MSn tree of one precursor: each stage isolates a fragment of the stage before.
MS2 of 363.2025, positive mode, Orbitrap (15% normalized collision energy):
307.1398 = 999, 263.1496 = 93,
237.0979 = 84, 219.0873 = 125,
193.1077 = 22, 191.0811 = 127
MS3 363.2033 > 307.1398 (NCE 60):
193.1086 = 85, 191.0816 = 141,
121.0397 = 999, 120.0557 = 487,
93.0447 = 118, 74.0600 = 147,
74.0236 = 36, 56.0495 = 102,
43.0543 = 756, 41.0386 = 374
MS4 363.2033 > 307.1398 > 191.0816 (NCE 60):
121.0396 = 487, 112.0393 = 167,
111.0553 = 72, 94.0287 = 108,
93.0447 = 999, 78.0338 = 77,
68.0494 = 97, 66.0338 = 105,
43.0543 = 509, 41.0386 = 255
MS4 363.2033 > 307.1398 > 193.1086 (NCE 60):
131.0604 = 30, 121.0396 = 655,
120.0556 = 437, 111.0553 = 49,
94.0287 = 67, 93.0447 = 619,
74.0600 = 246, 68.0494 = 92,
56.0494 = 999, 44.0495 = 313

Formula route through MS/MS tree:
C18H27N4O4+ -(C4H8)-> C14H19N4O4+ -(C4H8N2O2)-> C10H11N2O2+
C18H27N4O4+ -(C4H8)-> C14H19N4O4+ -(C5H6O3)-> C9H13N4O+
Q: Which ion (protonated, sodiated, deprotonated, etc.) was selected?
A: [M+H]+
Q: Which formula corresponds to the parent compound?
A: C18H26N4O4
Q: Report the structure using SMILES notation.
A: CC(C)C(=O)Nc1ncccc1C(=O)NC1CN(C(=O)OC(C)(C)C)C1
